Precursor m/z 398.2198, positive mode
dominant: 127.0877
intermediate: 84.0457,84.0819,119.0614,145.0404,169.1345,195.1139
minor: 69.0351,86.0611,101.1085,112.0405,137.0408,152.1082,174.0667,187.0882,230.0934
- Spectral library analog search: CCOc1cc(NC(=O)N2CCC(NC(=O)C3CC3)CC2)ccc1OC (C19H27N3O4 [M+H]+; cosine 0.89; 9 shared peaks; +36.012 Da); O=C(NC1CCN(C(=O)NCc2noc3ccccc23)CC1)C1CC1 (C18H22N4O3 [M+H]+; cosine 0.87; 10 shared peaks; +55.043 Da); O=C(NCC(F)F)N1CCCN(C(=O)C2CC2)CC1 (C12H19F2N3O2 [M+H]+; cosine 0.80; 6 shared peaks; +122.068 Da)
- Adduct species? [M+H]+
- How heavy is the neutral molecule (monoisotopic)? 397.2114
- Which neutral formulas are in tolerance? C21H27N5O3 (+2.9 ppm), C11H25F6N9 (-3.0 ppm), C19H24FN9 (-3.4 ppm), C26H27N3O (-7.3 ppm), C14H32N5O6P (+8.8 ppm); 54 CHNOPSFCl formulas within 10 ppm
- Molecular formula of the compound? C21H27N5O3
- MS2 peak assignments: 195.1139 C10H15N2O2+; 169.1345 C9H17N2O+; 145.0404 C8H5N2O+; 127.0877 C6H11N2O+; 84.0819 C5H10N+
- Informative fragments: 84.0819 = tetrahydropyridinium (piperidine type)
- Assigned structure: CC(CNC(=O)N1CCC(NC(=O)C2CC2)CC1)c1nc(-c2ccccc2)no1
- Instrument: Bruker timsTOF Pro 2
- CE: 40 eV
- CCS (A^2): 187.7
